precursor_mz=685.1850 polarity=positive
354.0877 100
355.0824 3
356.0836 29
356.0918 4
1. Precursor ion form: [2M+Na]+
2. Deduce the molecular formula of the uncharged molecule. C18H18ClNO3
3. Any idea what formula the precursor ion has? C36H36Cl2N2NaO6+
4. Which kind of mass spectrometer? Bruker timsTOF Pro 2
5. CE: 20 eV
6. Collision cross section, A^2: 262.9
